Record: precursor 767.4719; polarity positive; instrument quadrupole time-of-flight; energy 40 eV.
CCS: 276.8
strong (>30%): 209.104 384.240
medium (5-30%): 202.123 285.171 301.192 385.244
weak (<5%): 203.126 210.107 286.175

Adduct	[2M+H]+
Formula	C21H29N5O2
Precursor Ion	C42H59N10O4+
Groups	methoxy; urea; benzene ring; piperidine; pyrrolidine
Smiles	C1(OC)CC(c2nncn2C)N(C(=O)N2CCC(Cc3ccccc3)CC2)C1
